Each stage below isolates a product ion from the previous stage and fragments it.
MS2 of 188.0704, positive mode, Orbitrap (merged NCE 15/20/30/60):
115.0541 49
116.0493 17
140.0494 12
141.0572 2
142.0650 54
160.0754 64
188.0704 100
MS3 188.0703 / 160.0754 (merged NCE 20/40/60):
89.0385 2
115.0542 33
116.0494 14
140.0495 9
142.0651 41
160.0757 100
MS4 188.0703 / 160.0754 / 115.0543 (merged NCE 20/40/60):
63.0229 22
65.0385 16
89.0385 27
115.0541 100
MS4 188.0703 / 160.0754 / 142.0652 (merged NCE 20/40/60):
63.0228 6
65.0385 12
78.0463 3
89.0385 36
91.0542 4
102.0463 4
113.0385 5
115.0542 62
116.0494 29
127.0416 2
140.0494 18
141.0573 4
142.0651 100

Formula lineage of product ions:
C11H10NO2+, minus CO gives C10H10NO+, minus CH3NO gives C9H7+
C11H10NO2+, minus CO gives C10H10NO+, minus H2O gives C10H8N+
1. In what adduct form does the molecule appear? [M+H]+
2. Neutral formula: C11H9NO2
3. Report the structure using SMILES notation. Cc1ccc2nc(C(=O)O)ccc2c1
